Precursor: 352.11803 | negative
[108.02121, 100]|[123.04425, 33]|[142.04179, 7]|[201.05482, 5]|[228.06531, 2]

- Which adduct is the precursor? [M-H]-
- State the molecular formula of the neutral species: C20H19NO5
- What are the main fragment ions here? 201.05482 C12H9O3-; 142.04179 C10H6O-; 123.04425 C7H7O2-; 108.02121 C6H4O2-
- Any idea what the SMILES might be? COC(=O)c1ccc(C(=O)NCC#CCOc2ccccc2OC)cc1
- Instrument: Orbitrap ID-X, MSn scans merged into one pseudo-MS2
- Collision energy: NCE 15/20/40/60 merged
